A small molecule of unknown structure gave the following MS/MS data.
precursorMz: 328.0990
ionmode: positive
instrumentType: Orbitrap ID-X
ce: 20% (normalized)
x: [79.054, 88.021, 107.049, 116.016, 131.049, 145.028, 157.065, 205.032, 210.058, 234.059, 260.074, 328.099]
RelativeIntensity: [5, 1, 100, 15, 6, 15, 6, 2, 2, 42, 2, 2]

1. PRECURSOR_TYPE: [M+H]+
2. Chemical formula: C18H17NO3S
3. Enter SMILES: O=C(c1cc2ccccc2o1)N1CCSC(c2ccco2)CC1
